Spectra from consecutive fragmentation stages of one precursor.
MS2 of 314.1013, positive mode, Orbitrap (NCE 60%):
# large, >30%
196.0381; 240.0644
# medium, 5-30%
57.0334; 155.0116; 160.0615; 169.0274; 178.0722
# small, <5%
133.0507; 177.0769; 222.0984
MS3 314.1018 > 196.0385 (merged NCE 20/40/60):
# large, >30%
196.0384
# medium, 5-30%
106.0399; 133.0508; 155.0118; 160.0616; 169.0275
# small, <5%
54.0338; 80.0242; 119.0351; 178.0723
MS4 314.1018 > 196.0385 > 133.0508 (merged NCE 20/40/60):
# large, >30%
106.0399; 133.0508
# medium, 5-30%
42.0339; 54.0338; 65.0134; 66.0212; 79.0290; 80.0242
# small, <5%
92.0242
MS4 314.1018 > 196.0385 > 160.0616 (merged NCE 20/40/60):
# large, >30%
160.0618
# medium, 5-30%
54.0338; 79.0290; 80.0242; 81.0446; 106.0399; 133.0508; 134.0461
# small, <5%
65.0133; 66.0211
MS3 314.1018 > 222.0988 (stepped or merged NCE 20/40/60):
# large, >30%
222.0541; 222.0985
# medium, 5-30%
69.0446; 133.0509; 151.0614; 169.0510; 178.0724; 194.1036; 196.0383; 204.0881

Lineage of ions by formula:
C12H17ClN5O3+ -(C5H10O3)-> C7H7ClN5+ -(CH2ClN)-> C6H5N4+
C12H17ClN5O3+ -(C5H10O3)-> C7H7ClN5+ -(ClH)-> C7H6N5+
C12H17ClN5O3+ -(C3H5ClO)-> C9H12N5O2+
Adduct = [M+H]+
Formula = C12H16ClN5O3
Smiles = OCC(O)Cn1cnc(Cl)c2nc(N3CCOCC3)nc1-2
Name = 3-[6-chloro-8-(4-morpholinyl)-3H-purin-3-yl]-1,2-propanediol
